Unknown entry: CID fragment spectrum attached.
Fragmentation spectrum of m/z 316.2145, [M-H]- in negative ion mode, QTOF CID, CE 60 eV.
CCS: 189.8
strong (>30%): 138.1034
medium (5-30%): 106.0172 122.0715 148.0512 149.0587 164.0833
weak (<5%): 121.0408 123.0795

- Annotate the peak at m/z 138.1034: C7H12N3-
- The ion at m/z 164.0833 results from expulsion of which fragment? C9H16N2
- State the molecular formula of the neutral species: C17H27N5O
- Proposed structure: Cn1cc(CC(=O)Nc2cc(C(C)(C)C)nn2C(C)(C)C)cn1
